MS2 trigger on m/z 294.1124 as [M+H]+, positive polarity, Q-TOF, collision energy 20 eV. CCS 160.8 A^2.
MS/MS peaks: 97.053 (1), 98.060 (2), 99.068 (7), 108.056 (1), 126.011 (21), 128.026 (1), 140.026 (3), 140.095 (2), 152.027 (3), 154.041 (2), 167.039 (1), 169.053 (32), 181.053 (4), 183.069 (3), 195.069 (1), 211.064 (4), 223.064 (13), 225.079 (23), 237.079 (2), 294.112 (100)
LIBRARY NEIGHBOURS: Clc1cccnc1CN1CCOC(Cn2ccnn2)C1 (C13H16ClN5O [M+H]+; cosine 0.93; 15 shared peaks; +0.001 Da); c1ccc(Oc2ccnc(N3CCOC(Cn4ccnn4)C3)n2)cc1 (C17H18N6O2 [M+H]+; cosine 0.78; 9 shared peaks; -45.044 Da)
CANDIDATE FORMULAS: C10H16F5NO3 (+0.3 ppm), C13H16ClN5O (+2.7 ppm), C10H19F4NO2S (-7.3 ppm); 33 CHNOPSFCl formulas within 10 ppm
FORMULA: C13H16ClN5O
SMILES: Clc1ccc(CN2CCOC(Cn3ccnn3)C2)nc1
NAME: 4-[(5-chloropyridin-2-yl)methyl]-2-[(1H-1,2,3-triazol-1-yl)methyl]morpholine
